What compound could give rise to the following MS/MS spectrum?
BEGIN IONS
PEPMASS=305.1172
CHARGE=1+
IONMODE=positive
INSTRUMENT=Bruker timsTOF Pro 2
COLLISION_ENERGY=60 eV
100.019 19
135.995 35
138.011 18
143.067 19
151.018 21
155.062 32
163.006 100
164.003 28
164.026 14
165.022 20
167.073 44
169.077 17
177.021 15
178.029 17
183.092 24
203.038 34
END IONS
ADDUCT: [M+H]+
FORMULA: C15H17ClN4O
SMILES: N#Cc1cc(Cl)ccc1N1CCCC(N2CCNC2=O)C1
NAME: 5-chloro-2-[3-(2-oxoimidazolidin-1-yl)piperidin-1-yl]benzonitrile
